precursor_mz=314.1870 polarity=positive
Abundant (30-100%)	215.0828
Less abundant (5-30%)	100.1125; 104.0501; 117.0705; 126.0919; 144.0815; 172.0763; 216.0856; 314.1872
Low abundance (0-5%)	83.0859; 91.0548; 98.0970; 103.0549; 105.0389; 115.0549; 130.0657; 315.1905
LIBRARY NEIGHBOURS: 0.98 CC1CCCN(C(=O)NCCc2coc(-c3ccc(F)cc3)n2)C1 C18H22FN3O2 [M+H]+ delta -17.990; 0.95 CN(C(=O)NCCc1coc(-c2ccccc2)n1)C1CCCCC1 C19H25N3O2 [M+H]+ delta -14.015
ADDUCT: [M+H]+
FORMULA: C18H23N3O2
SMILES: O=C(NCCc1coc(-c2ccccc2)n1)N1CCCCCC1
INSTRUMENT: Bruker timsTOF Pro 2
COLLISION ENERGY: 20/40/60 eV combined
CCS: 173.3
